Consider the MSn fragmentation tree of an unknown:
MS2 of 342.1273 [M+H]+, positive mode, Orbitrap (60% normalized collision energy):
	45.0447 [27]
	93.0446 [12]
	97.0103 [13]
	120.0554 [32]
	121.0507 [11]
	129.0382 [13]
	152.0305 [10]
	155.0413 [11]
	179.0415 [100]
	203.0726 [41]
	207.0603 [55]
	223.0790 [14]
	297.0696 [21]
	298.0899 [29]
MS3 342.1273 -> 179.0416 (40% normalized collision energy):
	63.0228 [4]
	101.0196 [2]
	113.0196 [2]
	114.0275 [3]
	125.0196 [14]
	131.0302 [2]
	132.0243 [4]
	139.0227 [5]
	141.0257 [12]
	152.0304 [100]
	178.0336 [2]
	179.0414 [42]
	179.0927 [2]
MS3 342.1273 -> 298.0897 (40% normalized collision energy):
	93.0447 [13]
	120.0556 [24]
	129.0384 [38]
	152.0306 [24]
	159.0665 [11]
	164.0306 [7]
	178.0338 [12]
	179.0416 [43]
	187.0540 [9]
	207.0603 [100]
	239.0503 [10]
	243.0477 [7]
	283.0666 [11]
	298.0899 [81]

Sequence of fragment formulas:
C16H14F2N7+ -(CH4N2)-> C15H10F2N5+
FORMULA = C16H13F2N7
SMILES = c1(-n2nc(CC)c(C#N)c2N)cc(Nc2c(F)cccc2F)ncn1
